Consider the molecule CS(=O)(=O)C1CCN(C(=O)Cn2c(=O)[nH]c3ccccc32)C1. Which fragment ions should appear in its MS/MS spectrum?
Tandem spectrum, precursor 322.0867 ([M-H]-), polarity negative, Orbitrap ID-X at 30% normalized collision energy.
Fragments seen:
63.9619 3
78.9854 26
145.0402 76
173.0349 100
242.0929 4
322.0862 21
